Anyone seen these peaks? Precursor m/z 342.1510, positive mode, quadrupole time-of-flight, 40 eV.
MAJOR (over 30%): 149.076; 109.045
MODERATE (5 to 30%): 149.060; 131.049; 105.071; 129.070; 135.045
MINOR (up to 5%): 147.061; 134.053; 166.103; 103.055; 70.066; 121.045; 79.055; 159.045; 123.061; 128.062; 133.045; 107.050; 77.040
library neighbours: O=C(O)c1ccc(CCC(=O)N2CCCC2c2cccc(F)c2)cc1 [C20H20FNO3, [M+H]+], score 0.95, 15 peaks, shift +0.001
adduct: [M+H]+
formula: C20H20FNO3
diagnostic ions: 109.045 = fluorobenzyl; 70.066 = pyrrolinium (proline/pyrrolidine immonium)
smiles: O=C(O)c1ccc(CCC(=O)N2CCCC2c2ccc(F)cc2)cc1
name: 4-{3-[2-(4-fluorophenyl)pyrrolidin-1-yl]-3-oxopropyl}benzoic acid
